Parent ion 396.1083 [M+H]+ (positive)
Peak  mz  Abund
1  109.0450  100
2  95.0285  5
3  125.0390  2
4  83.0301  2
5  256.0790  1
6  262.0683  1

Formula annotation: C19H19F2NO4S
Characteristic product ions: 109.0450 = fluorobenzyl
Structure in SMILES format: O=C(COc1ccc(F)cc1)N(Cc1ccccc1F)C1CCS(=O)(=O)C1
Instrument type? Bruker timsTOF Pro 2
Energy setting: 40 eV
CCS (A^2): 191.9
